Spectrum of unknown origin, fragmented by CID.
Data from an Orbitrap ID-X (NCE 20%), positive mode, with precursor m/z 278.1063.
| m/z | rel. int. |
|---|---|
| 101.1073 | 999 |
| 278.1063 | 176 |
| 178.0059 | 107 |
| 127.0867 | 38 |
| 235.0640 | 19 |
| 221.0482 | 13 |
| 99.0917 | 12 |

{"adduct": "[M+H]+", "formula": "C14H16ClN3O", "groups": "amide; tertiary amine; benzene ring; indole; piperazine; aryl chloride", "smiles": "CN1CCN(C(=O)c2cc3cc(Cl)ccc3[nH]2)CC1"}
